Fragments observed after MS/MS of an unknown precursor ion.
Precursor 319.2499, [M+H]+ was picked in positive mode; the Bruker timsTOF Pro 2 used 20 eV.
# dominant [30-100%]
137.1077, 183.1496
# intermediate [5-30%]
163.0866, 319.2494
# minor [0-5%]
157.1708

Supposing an [M+H]+ ion, M works out to 319.2499 - 1.0073 = 318.2426 Da.
Elemental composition C18H30N4O (+2.1 ppm, RDBE 6), picked from 8 formulas within 10 ppm.
Assign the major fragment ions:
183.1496 C10H19N2O+, loss of C8H12N2
163.0866 C9H11N2O+, loss of C9H20N2
157.1708 C9H21N2+, loss of C9H10N2O
137.1077 C8H13N2+, loss of C10H18N2O
Possible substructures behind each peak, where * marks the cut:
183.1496 *C(=O)NCC1N(C)CCCC1(C)C
163.0866 *C(=O)NCc1ccc(C)c(C)n1
157.1708 *NCC1N(C)CCCC1(C)C
137.1077 *NCc1ccc(C)c(C)n1
Confirmed: Cc1ccc(CNC(=O)NCC2N(C)CCCC2(C)C)nc1C (C18H30N4O).
